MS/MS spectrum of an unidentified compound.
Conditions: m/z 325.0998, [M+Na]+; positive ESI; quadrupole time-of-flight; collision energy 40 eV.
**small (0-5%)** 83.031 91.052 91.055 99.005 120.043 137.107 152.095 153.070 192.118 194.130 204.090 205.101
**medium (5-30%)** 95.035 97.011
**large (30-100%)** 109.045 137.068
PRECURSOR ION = C13H19FN2NaO3S+
FRAGMENTS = 137.068 C5H10N2NaO+, 109.045 C7H6F+, 91.055 C7H7+
DIAGNOSTIC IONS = 109.045 = fluorobenzyl, 91.055 = benzyl/tropylium
FORMULA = C13H19FN2O3S
RDBE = 5
GROUPS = amide; sulfonamide; benzene ring; aryl fluoride
SMILES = CCNC(=O)CN(CC)S(=O)(=O)Cc1ccccc1F
